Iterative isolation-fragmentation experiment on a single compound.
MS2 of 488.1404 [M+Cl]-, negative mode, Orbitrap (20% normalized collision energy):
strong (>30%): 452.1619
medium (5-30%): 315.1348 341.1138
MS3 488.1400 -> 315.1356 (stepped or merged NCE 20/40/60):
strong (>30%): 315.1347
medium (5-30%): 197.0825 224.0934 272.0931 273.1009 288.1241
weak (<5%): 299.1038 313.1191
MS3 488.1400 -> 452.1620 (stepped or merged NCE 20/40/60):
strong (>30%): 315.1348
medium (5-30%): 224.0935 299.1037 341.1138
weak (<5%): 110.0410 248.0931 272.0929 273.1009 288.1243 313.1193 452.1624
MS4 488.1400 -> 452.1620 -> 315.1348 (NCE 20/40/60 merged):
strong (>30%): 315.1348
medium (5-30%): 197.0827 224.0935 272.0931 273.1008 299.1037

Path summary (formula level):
C25H20ClFN7O- -(C7H5ClFNO)-> C18H15N6-
C25H20ClFN7O- -(ClH)-> C25H19FN7O- -(C7H4FNO)-> C18H15N6-
Formula	C25H20FN7O
Name	SP-96
Smiles	Cn1cc(-c2ccc3c(Nc4cccc(NC(=O)Nc5cccc(F)c5)c4)ncnc3c2)cn1
